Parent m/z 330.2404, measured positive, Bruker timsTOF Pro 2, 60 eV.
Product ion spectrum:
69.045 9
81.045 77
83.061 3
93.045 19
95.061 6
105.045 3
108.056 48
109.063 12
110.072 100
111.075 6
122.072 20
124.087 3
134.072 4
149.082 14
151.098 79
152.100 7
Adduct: [M+H]+
Formula: C17H27N7
Groups: tertiary amine; aniline nitrogen; piperidine; pyrazole; pyrimidine
Smiles: c1(N)ccnc(CN(C)CC2CCCN(C)C2c2cnn(C)c2)n1
